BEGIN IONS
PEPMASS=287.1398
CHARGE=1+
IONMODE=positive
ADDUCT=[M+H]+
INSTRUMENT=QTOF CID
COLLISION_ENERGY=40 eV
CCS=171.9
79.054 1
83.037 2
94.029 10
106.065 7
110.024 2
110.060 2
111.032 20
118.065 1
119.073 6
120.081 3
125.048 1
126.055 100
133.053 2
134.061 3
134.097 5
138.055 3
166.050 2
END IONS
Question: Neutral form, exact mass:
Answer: 286.1317
Question: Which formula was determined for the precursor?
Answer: C16H19N2O3+
Question: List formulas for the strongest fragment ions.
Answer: 126.055 C6H8NO2+; 111.032 C5H5NO2+; 94.029 C5H4NO+
Question: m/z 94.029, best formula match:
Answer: C5H4NO+
Question: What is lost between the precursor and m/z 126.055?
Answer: C10H11NO
Question: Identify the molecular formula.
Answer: C16H18N2O3
Question: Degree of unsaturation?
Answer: 9
Question: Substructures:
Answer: amide; methoxy; benzene ring; pyridine
Question: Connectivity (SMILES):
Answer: CCc1ccccc1NC(=O)COc1ccc(OC)nc1
